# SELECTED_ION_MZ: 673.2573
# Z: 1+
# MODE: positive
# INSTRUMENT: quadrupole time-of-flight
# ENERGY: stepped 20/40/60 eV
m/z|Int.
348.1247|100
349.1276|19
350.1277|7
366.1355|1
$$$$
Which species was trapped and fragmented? [2M+Na]+
Write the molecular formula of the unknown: C16H23NO4S
What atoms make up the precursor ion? C32H46N2NaO8S2+
Which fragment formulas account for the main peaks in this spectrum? 348.1247 C16H23NNaO4S+
